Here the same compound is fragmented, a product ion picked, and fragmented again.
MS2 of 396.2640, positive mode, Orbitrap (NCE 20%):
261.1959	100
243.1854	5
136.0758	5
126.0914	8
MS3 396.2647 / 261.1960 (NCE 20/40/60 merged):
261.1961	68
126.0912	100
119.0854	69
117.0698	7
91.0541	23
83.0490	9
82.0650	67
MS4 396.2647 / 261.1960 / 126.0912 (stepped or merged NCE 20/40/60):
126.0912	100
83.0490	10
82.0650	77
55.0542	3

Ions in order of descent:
C24H34N3O2+, minus C8H9NO gives C16H25N2O+, minus C9H13N gives C7H12NO+
Q: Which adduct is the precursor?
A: [M+H]+
Q: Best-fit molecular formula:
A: C24H33N3O2
Q: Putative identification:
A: N-[(4-ethylphenyl)methyl]-2-[1-(3,4,5-trimethyl-1H-pyrrole-2-carbonyl)piperidin-4-yl]acetamide
Q: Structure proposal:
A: CCc1ccc(CNC(=O)CC2CCN(C(=O)c3[nH]c(C)c(C)c3C)CC2)cc1
